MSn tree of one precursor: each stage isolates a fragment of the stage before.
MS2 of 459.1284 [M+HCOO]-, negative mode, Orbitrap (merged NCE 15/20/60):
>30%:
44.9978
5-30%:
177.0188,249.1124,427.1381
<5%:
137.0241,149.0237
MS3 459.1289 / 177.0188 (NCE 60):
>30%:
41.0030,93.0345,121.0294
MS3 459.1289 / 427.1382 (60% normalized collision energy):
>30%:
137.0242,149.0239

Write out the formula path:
C23H23O10-, minus O2 gives C23H23O8-
{"formula": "C22H22O8", "np_class": "Shikimates and Phenylpropanoids > Lignans", "smiles": "COc1cc(C2c3cc4c(cc3C(O)C3COC(=O)C23)OCO4)cc(OC)c1OC", "reported_from": "Sinopodophyllum hexandrum, Podophyllum peltatum, Dysosma pleiantha and 36 more"}
